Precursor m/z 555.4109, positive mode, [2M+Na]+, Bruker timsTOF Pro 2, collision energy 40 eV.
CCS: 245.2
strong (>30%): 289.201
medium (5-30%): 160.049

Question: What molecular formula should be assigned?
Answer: C14H26N4O
Question: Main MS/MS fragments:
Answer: 289.201 C14H26N4NaO+; 160.049 C6H7N3NaO+
Question: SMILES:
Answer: CCC(CC)(CC)CNC(=O)NCc1nccn1C
